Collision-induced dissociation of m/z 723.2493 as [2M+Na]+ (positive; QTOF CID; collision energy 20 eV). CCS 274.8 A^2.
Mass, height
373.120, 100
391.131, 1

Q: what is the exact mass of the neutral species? 350.1300
State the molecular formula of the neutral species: C17H22N2O4S
